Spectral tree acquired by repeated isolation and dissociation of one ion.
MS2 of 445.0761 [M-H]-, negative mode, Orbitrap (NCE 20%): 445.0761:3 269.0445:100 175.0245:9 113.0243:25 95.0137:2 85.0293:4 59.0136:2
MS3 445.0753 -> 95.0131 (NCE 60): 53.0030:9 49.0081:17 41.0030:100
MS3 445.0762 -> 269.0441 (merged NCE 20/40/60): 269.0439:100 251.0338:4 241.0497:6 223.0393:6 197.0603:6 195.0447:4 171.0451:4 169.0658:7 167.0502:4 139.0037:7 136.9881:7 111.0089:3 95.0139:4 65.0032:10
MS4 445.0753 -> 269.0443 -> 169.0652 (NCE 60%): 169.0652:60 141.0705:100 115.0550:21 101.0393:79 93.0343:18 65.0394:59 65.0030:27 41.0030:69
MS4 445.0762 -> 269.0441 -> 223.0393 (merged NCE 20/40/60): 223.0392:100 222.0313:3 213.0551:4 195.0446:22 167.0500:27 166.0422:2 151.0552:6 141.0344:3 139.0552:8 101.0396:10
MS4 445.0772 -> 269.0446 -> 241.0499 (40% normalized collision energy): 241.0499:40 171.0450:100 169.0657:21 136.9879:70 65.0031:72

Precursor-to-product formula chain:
C21H17O11- -(C16H14O9)-> C5H3O2-
C21H17O11- -(C6H8O6)-> C15H9O5- -(CH2O2)-> C14H7O3-
C21H17O11- -(C6H8O6)-> C15H9O5- -(CO)-> C14H9O4-
formula	C21H18O11
class	Flavonoid glycosides
np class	Shikimates and Phenylpropanoids; Flavonoids; Flavones
smiles	c1(-c2cc(=O)c3c(O)c(O)c(OC4OC(C(=O)O)C(O)C(O)C4O)cc3o2)ccccc1
name	Baicalin
main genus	Scutellaria
